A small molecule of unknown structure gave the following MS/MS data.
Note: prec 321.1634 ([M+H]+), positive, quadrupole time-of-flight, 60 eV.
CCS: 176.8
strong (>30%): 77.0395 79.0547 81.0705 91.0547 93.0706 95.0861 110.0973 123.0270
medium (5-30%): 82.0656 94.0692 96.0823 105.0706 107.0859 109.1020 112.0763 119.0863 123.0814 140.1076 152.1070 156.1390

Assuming [M+H]+, subtracting the adduct gives 321.1634 - 1.0073 = 320.1561 Da for the neutral.
10 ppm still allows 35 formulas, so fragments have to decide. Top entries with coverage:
C17H24N2O2S +0.9 ppm, 97%
C14H25FN2O3S -2.7 ppm, 97%
C10H21FN8OS +5.7 ppm, 97%
Equal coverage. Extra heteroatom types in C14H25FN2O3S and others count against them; C17H24N2O2S stands (+0.9 ppm, RDBE 7).
Assigned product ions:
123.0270 C7H7S+, loss of C10H18N2O2
110.0973 C7H12N+, loss of C10H13NO2S
93.0706 C7H9+, loss of C10H16N2O2S
91.0547 C7H7+, loss of C10H18N2O2S
81.0705 C6H9+, loss of C11H16N2O2S
79.0547 C6H7+, loss of C11H18N2O2S
77.0395 C6H5+, loss of C11H20N2O2S
Substructure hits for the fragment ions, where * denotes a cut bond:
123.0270 *C1CC1c1ccsc1
Identified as O=C(NC1CC1c1ccsc1)N1CCC2(CCOCC2)CC1 (molecular formula C17H24N2O2S).
Can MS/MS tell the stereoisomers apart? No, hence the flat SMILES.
